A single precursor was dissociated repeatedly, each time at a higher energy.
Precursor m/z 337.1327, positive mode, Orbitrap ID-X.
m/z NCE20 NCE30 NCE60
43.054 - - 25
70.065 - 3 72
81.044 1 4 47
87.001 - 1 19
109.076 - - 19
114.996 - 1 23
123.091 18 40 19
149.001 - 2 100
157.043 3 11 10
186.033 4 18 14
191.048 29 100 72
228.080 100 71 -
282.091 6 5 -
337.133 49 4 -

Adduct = [M+H]+
Formula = C15H20N4O3S
Smiles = Cc1cc(OC2CN(S(=O)(=O)c3cn(C(C)C)cn3)C2)ccn1
